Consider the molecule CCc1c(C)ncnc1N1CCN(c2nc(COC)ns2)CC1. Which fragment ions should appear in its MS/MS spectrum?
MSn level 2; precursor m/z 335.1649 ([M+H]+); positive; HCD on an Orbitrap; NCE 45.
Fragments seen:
strong (>30%): 164.118 303.139 162.103 150.103
medium (5-30%): 198.070 335.165 125.017 148.087
